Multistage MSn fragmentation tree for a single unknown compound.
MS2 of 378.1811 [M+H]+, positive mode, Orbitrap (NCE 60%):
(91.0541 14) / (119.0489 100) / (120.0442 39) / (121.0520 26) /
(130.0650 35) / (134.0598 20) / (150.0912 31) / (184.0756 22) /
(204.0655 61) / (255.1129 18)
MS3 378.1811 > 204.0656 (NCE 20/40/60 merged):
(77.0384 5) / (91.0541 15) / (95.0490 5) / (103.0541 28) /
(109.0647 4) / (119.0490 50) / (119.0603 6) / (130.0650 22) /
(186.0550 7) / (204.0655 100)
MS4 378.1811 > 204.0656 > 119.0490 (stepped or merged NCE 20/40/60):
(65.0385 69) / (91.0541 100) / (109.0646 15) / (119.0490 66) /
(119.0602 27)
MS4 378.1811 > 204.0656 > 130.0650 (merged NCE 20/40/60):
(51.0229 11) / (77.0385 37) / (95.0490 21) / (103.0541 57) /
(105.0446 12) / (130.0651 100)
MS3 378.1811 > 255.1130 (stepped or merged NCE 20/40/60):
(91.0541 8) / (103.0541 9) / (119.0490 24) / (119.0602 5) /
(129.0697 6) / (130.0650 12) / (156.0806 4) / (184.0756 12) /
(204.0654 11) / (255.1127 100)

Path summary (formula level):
C22H24N3O3+ -(C7H9NO)-> C15H15N2O2+
formula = C22H23N3O3
smiles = C1CN(C(=O)c2cc(-c3ccc(C)cc3)on2)CCN1c1ccccc1OC
name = 1-(2-methoxyphenyl)-4-{[5-(4-methylphenyl)-3-isoxazolyl]carbonyl}piperazine
